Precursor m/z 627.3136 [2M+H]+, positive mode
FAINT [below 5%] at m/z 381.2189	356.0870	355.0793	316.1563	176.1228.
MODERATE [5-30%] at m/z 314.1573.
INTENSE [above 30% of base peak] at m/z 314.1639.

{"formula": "C16H19N5O2", "instrument": "Bruker timsTOF Pro 2", "collision_energy": "20 eV", "ccs": "248.3"}
